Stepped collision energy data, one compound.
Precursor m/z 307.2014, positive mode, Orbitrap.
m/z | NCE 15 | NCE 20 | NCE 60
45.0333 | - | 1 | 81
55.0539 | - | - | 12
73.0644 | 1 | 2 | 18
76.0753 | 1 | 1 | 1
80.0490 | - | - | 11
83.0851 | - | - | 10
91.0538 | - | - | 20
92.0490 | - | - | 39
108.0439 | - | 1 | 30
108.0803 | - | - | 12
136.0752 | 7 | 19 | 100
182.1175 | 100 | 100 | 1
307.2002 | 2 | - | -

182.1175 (C10H16NO2+) dominates at low energy and 136.0752 (C8H10NO+) at high energy.
How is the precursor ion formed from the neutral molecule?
[M+H]+
Annotate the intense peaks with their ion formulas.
182.1175 C10H16NO2+; 136.0752 C8H10NO+; 108.0803 C7H10N+; 108.0439 C6H6NO+; 92.0490 C6H6N+; 91.0538 C7H7+; 80.0490 C5H6N+; 73.0644 C4H9O+
State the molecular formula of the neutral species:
C17H26N2O3
Elucidated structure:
CCOCCOc1ccccc1NC(=O)NC1CCCCC1
